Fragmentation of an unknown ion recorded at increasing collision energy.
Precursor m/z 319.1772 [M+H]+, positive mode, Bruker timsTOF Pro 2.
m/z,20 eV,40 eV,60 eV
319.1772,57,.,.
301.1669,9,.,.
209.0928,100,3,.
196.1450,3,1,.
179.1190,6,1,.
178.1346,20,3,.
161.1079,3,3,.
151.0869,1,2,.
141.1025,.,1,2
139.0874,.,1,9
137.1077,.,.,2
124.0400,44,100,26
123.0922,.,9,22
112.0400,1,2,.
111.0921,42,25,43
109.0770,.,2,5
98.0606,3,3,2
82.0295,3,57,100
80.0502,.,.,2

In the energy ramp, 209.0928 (C10H13N2O3+) starts as the base peak and 82.0295 (C4H4NO+) ends as it.
FRAGMENTS	209.0928 C10H13N2O3+, 178.1346 C10H16N3+, 124.0400 C6H6NO2+, 123.0922 C7H11N2+, 111.0921 C6H11N2+, 82.0295 C4H4NO+
FORMULA	C16H22N4O3
SMILES	Cc1noc(C)c1C(=O)NC1CCOC1c1c(C)nn(C)c1C
NAME	3,5-dimethyl-N-[(2R,3S)-2-(1,3,5-trimethyl-1H-pyrazol-4-yl)oxolan-3-yl]-1,2-oxazole-4-carboxamide
